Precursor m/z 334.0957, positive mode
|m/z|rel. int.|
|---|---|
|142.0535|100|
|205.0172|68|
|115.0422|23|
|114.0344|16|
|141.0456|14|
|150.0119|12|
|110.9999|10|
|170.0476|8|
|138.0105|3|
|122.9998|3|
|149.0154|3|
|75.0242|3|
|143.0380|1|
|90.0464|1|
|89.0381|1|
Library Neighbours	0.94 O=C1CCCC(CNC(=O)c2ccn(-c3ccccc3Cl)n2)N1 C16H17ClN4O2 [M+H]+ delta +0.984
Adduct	[M+H]+
Formula	C16H16ClN3O3
Smiles	CC1(C(=O)O)CCN(C(=O)c2ccn(-c3cccc(Cl)c3)n2)C1
Name	1-[1-(3-chlorophenyl)-1H-pyrazole-3-carbonyl]-3-methylpyrrolidine-3-carboxylic acid
Instrument	Bruker timsTOF Pro 2
Collision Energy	60 eV
Ccs	179.8
